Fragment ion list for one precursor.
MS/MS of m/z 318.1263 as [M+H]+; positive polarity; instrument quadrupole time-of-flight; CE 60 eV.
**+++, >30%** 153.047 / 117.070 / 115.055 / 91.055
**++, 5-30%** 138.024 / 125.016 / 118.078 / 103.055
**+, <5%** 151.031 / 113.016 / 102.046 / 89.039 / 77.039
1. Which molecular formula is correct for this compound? C18H20ClNO2
2. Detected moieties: carboxylic acid; secondary amine; benzene ring; aryl chloride
3. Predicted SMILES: Cc1cc(Cl)cc(C)c1CNC(Cc1ccccc1)C(=O)O
